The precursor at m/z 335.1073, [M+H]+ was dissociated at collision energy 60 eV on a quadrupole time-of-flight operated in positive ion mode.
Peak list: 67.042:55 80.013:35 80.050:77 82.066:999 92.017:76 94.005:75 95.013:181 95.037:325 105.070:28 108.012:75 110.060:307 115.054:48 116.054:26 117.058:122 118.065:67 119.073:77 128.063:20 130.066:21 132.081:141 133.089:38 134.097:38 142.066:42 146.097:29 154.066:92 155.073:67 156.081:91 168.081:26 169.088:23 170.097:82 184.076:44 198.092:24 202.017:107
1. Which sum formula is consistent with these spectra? C16H18N2O4S
2. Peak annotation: 202.017 C7H8NO4S+, 156.081 C11H10N+, 154.066 C11H8N+, 132.081 C9H10N+, 117.058 C8H7N+, 110.060 C6H8NO+, 95.037 C5H5NO+, 95.013 C5H3O2+
3. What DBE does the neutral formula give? 9
4. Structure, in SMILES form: Cc1cccc2c1N(C(=O)c1coc(S(=O)(=O)N(C)C)c1)CC2
